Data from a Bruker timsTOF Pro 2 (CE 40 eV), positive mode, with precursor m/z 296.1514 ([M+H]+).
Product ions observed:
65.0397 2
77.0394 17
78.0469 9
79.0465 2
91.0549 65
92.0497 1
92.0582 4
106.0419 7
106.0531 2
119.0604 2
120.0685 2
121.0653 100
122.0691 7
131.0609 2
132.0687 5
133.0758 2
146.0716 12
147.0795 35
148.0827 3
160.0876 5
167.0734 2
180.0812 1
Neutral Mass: 295.1433
Precursor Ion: C16H18N5O+
Fragments: 121.0653 C8H9O+, 91.0549 C7H7+, 78.0469 C6H6+, 77.0394 C6H5+
Diagnostic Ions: 91.0549 = benzyl/tropylium, 77.0394 = phenyl
Formula: C16H17N5O
Rdbe: 11
Groups: methoxy, aniline nitrogen, benzene ring
Smiles: COc1cccc(CNc2cccc(-n3nnnc3C)c2)c1
